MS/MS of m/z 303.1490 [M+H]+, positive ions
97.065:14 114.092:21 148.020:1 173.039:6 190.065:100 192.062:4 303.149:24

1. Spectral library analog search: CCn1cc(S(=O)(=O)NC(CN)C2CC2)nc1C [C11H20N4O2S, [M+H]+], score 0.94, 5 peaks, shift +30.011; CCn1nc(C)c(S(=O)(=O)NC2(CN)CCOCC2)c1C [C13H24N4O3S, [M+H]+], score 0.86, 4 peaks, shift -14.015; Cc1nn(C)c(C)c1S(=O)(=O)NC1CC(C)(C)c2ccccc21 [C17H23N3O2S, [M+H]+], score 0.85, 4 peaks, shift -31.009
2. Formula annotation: C12H22N4O3S
3. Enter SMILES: CC(C)n1cnc(S(=O)(=O)NC2(CN)CCOCC2)c1
4. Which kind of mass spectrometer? Bruker timsTOF Pro 2
5. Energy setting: 20 eV
6. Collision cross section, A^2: 170.9
